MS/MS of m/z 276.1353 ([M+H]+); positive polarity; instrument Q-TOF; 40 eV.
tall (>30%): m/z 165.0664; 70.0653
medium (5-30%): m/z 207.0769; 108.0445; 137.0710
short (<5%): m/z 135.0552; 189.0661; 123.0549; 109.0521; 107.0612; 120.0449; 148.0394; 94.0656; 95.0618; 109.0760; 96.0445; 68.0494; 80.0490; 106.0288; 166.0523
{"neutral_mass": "275.1270", "precursor_ion": "C14H18N3O3+", "fragments": "207.0769 C10H11N2O3+, 189.0661 C10H9N2O2+, 165.0664 C8H9N2O2+, 137.0710 C7H9N2O+, 135.0552 C7H7N2O+, 123.0549 C6H7N2O+, 108.0445 C6H6NO+, 70.0653 C4H8N+", "diagnostic_ions": "70.0653 = pyrrolinium (proline/pyrrolidine immonium)", "formula": "C14H17N3O3", "rdbe": "8", "groups": "amide, lactam, secondary amine, benzene ring, pyrrolidine", "smiles": "O=C(CC1CCCN1)Nc1ccc2c(c1)OCC(=O)N2"}
